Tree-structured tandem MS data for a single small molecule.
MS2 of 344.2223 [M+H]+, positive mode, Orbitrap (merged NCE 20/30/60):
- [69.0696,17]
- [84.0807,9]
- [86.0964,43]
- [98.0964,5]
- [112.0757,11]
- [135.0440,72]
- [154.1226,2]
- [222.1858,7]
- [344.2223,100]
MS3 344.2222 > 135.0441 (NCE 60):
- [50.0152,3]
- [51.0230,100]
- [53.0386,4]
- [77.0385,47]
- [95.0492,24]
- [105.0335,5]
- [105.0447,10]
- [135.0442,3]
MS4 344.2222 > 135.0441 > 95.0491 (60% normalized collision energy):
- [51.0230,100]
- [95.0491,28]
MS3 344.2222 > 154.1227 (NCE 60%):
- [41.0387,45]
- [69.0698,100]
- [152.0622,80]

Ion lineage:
C21H30NO3+ -(C13H23NO)-> C8H7O2+ -(C2O)-> C6H7O+
C21H30NO3+ -(C12H14O2)-> C9H16NO+
{"formula": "C21H29NO3", "np_class": "Alkaloids > Lysine alkaloids", "smiles": "C(CCCCC=Cc1ccc2c(c1)OCO2)CC(=O)N1CCCCC1", "name": "Piperoleine B"}
